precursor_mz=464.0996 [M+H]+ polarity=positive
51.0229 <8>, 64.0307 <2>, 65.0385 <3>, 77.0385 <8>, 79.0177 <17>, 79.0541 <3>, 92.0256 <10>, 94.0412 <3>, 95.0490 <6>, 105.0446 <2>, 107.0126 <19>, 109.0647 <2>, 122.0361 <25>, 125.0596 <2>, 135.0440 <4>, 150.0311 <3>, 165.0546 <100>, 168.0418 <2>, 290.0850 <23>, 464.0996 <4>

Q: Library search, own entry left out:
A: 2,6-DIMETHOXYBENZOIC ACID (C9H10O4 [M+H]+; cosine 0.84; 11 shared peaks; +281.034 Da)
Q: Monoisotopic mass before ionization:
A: 463.0923
Q: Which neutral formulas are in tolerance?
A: C22H22FNO5S2 (0.0 ppm), C17H20ClF6N3OS (+0.7 ppm), C16H20F6N3O2PS (+1.1 ppm), C16H19ClF5N3O5 (-2.2 ppm); 177 CHNOPSFCl formulas within 5 ppm
Q: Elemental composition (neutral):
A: C22H22FNO5S2
Q: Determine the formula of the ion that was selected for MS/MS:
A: C22H23FNO5S2+
Q: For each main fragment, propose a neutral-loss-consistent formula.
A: 290.0850 C15H16NO3S+; 165.0546 C9H9O3+; 122.0361 C7H6O2+; 92.0256 C6H4O+; 77.0385 C6H5+
Q: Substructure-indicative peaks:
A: 135.0440 = methylenedioxybenzyl or methoxybenzoyl; 77.0385 = phenyl
Q: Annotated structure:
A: COc1ccc(C(=O)NCC(c2cccs2)S(=O)(=O)c2ccc(F)c(C)c2)c(OC)c1
Q: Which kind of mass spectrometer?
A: Orbitrap ID-X, MSn scans merged into one pseudo-MS2
Q: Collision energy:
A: NCE 15/20/40/60 merged
